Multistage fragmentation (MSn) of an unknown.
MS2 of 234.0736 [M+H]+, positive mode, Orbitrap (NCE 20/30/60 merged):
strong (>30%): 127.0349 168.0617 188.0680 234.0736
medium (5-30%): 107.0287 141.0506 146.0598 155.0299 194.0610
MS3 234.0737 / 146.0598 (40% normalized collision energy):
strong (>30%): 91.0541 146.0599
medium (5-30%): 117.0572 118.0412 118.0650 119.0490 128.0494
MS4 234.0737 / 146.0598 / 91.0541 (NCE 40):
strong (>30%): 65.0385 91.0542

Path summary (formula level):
C10H11F3NO2+, minus CH3F3O gives C9H8NO+, minus C2HNO gives C7H7+
Predicted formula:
C10H10F3NO2
Assigned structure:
CNC(C(=O)O)c1ccccc1C(F)(F)F
